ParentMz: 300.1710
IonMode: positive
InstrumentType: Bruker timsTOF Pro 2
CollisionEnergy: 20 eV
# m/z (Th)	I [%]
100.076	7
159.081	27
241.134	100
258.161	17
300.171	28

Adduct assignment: [M+H]+
Formula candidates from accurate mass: C17H21N3O2 (+1.2 ppm), C14H22FN3O3 (-2.7 ppm), C11H26ClN3O4 (+8.5 ppm); 22 CHNOPSFCl formulas within 10 ppm
Formula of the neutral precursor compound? C17H21N3O2
Neutral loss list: C2H2O (ketene) to 258.161
Proposed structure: CC(=O)NC(C)(C)c1noc(-c2ccc3c(c2)CCCC3)n1
